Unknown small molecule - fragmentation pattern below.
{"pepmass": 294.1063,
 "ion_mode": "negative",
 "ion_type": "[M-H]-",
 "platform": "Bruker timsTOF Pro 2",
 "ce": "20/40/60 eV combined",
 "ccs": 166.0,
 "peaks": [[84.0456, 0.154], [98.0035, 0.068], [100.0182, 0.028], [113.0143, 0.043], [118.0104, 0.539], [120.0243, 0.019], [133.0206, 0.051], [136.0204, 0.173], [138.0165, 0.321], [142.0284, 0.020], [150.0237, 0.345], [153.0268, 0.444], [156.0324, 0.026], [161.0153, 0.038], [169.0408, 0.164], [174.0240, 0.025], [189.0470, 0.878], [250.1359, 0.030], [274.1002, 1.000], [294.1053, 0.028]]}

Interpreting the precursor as [M-H]- gives M = 294.1063 + 1.0073, i.e. 295.1136 Da.
27 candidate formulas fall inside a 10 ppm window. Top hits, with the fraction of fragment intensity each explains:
C15H19FNO2P -0.6 ppm, 90%
C14H15F2N3O2 +1.2 ppm, 99%
C14H18FN3OS -6.4 ppm, 93%
Assigning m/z 138.0165 as C7H2F2N- works for C14H15F2N3O2; the same peak has no subformula in C14H18FN3OS.
Record: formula C14H15F2N3O2; mass accuracy +1.2 ppm; RDBE 8; chosen by fragment support.
Top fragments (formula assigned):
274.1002 C14H13FN3O2-, loss of hydrogen fluoride (FH)
189.0470 C10H6FN2O-, loss of C4H8FNO
169.0408 C10H5N2O-, loss of C4H9F2NO
153.0268 C7H3F2N2-, loss of C7H11NO2
138.0165 C7H2F2N-, loss of C7H12N2O2
133.0206 C7H2FN2-, loss of C7H12FNO2
118.0104 C7HFN-, loss of C7H13FN2O2
98.0035 C7N-, loss of C7H14F2N2O2
84.0456 C4H6NO-, loss of C10H8F2N2O
Our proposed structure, N#Cc1cc(F)c(NCC(O)CN2CCCC2=O)c(F)c1, matches the formula C14H15F2N3O2.
Similar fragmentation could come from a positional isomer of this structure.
